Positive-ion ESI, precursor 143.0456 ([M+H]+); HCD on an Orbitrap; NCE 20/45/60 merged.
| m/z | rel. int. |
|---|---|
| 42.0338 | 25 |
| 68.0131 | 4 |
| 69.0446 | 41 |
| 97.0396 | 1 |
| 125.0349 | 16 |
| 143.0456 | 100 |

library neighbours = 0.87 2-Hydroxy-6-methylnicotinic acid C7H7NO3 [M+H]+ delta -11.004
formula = C5H6N2O3
fragments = 125.0349 C5H5N2O2+; 69.0446 C3H5N2+; 68.0131 C3H2NO+
groups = carboxylic acid, imidazole
smiles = Cn1cc(C(=O)O)[nH]c1=O
